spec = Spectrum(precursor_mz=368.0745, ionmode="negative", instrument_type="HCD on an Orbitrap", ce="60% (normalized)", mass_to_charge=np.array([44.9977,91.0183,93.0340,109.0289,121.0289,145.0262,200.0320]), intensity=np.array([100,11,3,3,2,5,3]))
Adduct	[M+HCOO]-
Formula	C16H12F3NO3
Fragments	145.0262 C7H4F3-, 91.0183 C6H3O-, 44.9977 CHO2-
Smiles	O=C(NCc1cccc(C(F)(F)F)c1)c1ccc2c(c1)OCO2
